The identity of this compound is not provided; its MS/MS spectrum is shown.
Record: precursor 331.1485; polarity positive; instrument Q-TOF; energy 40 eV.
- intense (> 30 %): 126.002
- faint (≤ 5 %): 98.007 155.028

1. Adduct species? [M+H]+
2. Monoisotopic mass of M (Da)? 330.1402
3. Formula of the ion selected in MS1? C18H23N2O2S+
4. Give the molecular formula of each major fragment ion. 155.028 C6H7N2OS+; 126.002 C5H4NOS+; 98.007 C4H4NS+
5. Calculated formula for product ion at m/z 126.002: C5H4NOS+
6. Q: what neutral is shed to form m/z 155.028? C12H16O
7. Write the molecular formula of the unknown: C18H22N2O2S
8. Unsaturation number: 9
9. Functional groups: amide, benzene ring, piperidine, thiazole
10. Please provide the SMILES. Cc1ccc(C)c(OC2CCN(C(=O)c3csc(C)n3)CC2)c1
11. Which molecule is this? 4-(2,5-dimethylphenoxy)-1-(2-methyl-1,3-thiazole-4-carbonyl)piperidine
